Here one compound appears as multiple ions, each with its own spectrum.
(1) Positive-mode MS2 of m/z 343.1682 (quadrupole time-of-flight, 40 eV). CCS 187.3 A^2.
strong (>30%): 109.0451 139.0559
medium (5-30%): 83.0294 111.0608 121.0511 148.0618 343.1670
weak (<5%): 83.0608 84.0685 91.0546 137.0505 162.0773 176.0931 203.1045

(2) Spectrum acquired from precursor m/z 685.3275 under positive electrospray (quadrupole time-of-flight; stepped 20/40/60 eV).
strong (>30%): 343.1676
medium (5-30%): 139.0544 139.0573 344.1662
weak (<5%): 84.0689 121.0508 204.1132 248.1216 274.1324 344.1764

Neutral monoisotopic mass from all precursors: 342.1609 from 343.1682 as [M+H]+; 342.1601 from 685.3275 as [2M+H]+.
1. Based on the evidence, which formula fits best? C17H19FN6O
2. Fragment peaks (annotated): from the [M+H]+ precursor, 139.0559 C8H8FO+, 121.0511 C5H5N4+, 111.0608 C7H8F+, 109.0451 C7H6F+, 83.0294 C5H4F+
3. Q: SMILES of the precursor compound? c1c(F)ccc(OC)c1CN1CCN(c2ccc3nncn3n2)CC1
